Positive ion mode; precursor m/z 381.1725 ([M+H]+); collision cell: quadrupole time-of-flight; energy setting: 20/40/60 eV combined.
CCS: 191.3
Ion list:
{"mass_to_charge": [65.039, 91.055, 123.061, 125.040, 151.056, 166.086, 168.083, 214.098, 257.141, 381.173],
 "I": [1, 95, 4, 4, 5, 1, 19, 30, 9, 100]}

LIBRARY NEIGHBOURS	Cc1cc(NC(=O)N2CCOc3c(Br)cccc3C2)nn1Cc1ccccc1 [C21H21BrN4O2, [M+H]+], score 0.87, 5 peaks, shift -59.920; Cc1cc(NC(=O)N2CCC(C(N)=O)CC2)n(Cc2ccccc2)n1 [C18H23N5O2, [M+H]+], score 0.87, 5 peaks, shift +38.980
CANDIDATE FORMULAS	C13H23ClF2N8O (+0.2 ppm), C21H21FN4O2 (+1.0 ppm), C22H30Cl2O (-5.6 ppm), C14H28ClF3N2O4 (-9.9 ppm); 96 CHNOPSFCl formulas within 10 ppm
FORMULA	C21H21FN4O2
SMILES	Cc1cc(NC(=O)N2CCOc3ccc(F)cc3C2)nn1Cc1ccccc1
